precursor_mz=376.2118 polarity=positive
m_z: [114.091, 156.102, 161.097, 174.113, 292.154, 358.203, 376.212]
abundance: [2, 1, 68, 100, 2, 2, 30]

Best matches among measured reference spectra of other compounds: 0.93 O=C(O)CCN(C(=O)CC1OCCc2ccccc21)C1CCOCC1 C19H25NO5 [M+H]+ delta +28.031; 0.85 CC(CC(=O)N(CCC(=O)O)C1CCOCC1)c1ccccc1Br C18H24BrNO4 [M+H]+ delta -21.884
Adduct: [M+H]+
Neutral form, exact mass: 375.2046
So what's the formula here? C21H29NO5
Name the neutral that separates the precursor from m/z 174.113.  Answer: C13H14O2
Predicted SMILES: COc1ccc2c(c1)CCCC2CC(=O)N(CCC(=O)O)C1CCOCC1
Which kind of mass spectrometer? Bruker timsTOF Pro 2
Which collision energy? 20 eV
Collision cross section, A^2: 181.9
